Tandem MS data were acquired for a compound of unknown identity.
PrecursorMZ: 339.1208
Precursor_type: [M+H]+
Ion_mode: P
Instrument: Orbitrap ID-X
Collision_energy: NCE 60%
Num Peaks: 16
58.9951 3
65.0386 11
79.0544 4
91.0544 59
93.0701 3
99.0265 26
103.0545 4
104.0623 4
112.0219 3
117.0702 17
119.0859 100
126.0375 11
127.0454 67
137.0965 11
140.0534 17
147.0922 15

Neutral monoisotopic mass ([M+H]+): 339.1208 - 1.0073 = 338.1135 Da
We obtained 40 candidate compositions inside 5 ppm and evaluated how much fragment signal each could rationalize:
C11H17F3N6OS -0.4 ppm, 100%
C13H21ClF2N4S -2.4 ppm, 97%
C14H16F2N6S +3.0 ppm, 97%
C16H22N2O2S2 +3.7 ppm, 100%
Parsimony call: C16H22N2O2S2 (+3.7 ppm, RDBE 7) beats C11H17F3N6OS, which covers the fragments equally but needs more heteroatom kinds.
Explained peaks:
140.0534 C7H10NS+, loss of C9H13NO2S
127.0454 C6H9NS+, loss of C10H14NO2S
126.0375 C6H8NS+, loss of C10H15NO2S
119.0859 C9H11+, loss of C7H12N2O2S2
117.0702 C9H9+, loss of C7H14N2O2S2
104.0623 C8H8+, loss of C8H15N2O2S2
103.0545 C8H7+, loss of C8H16N2O2S2
Substructures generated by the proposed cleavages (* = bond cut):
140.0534 *CCc1sc(C)nc1C
127.0454 *Cc1sc(C)nc1C
126.0375 *Cc1sc(C)nc1C
119.0859 *c1cc(C)c(C)cc1C
What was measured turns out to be Cc1nc(C)c(CCNS(=O)(=O)c2cc(C)c(C)cc2C)s1, i.e. C16H22N2O2S2.
